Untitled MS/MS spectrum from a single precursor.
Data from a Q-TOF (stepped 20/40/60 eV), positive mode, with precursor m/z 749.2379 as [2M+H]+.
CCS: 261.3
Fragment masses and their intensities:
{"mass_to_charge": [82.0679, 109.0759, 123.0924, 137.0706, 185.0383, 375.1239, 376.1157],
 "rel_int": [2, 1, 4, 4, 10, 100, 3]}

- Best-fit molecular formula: C16H18N6O3S
- SMILES: Cc1c(NS(=O)(=O)c2cn3c(n2)CCCC3)cccc1-n1cn[nH]c1=O
